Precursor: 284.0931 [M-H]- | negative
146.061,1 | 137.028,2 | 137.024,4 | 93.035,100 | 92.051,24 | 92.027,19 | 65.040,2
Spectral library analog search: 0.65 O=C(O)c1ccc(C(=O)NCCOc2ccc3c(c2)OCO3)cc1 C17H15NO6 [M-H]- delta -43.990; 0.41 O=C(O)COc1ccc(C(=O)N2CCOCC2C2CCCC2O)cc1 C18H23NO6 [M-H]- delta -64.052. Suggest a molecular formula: C16H15NO4. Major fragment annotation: 137.024 C7H5O3-; 93.035 C6H5O-; 92.051 C6H6N-; 92.027 C6H4O-. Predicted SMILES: c1ccc(NC(=O)C(C)OC(=O)c2cccc(O)c2)cc1. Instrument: Bruker timsTOF Pro 2. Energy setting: 60 eV. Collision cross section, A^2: 170.6.
